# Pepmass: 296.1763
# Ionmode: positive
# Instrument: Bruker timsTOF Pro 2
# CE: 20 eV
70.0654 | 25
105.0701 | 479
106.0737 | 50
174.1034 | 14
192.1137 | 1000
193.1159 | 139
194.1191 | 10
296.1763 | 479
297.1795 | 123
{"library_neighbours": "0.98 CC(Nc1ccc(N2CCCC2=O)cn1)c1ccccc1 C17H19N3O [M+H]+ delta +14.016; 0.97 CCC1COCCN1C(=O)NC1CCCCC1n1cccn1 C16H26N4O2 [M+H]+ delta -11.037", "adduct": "[M+H]+", "formula": "C18H21N3O", "precursor_ion": "C18H22N3O+", "fragments": "192.1137 C10H14N3O+; 105.0701 C8H9+", "smiles": "C(=O)(NC1CCN(C(C)c2ccccc2)C1)c1cccnc1"}
